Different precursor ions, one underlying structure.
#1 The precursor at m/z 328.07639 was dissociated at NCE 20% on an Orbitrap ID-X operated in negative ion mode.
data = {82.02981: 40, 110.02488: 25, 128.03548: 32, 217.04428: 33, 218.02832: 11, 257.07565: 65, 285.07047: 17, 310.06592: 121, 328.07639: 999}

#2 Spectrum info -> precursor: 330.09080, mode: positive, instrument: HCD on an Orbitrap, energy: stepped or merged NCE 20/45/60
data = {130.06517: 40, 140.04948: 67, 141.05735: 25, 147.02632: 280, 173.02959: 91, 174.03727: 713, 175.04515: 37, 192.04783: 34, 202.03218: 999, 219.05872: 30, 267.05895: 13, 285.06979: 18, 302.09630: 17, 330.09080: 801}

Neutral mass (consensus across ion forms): 329.0837 from 328.07639 as [M-H]-, 329.0835 from 330.09080 as [M+H]+
formula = C16H15N3O3S
fragments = from the [M-H]- precursor, 310.06592 C16H12N3O2S-, 257.07565 C14H13N2OS-, 217.04428 C11H9N2OS-, 82.02981 C4H4NO-
smiles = Cc1nc(-c2cccs2)ccc1C(=O)NC1CCC(=O)NC1=O
